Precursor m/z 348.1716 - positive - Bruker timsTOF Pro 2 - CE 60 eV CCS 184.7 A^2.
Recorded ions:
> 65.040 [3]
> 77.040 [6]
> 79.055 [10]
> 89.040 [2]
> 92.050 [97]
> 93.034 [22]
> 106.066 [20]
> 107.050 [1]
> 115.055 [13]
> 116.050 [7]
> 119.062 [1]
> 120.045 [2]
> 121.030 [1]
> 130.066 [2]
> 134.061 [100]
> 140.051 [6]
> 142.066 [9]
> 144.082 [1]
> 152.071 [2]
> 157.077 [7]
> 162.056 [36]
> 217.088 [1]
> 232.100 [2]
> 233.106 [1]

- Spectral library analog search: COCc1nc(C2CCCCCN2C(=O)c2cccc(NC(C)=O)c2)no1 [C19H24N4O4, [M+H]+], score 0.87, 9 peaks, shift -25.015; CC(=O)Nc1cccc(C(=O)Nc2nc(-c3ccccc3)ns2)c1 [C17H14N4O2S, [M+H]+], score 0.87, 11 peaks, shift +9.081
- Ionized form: [M+H]+
- Neutral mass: 347.1634
- What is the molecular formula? C21H21N3O2
- Predicted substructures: amide, benzene ring, pyridine
- Structure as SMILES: N(C(C)=O)c1cccc(C(=O)N(CC)Cc2ccc3ccccc3n2)c1
